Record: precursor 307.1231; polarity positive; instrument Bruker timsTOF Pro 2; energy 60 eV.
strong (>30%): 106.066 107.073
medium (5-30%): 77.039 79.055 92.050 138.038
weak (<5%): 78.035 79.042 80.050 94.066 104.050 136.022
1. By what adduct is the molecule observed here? [M+H]+
2. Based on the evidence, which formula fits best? C14H18N4O2S
3. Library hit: 3-{[(3-methylpyridin-2-yl)methyl]sulfanyl}-4-[(oxolan-2-yl)methyl]-4,5-dihydro-1H-1,2,4-triazol-5-one
4. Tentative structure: Cc1cccnc1CSc1n[nH]c(=O)n1CC1CCCO1
